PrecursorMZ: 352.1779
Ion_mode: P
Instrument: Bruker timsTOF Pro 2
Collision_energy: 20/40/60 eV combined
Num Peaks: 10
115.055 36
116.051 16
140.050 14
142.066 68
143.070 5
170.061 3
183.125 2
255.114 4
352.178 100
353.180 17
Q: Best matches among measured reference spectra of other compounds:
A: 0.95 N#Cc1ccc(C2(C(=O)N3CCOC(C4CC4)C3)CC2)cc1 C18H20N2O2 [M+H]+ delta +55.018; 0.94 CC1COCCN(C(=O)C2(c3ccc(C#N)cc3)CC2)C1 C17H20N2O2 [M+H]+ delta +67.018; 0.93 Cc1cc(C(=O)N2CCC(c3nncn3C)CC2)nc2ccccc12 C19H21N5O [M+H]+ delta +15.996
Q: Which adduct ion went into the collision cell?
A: [M+H]+
Q: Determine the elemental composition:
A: C19H21N5O2
Q: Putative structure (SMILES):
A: CCn1cnnc1C1CN(C(=O)C2(c3ccc(C#N)cc3)CC2)CCO1
